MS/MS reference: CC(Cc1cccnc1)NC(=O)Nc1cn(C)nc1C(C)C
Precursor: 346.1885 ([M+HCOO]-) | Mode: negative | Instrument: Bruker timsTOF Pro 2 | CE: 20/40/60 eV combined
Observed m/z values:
'300.1833' '100'
'181.1092' '33'
'138.1027' '11'
'123.0800' '4'
'92.0510' '4'
CCS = 189.0
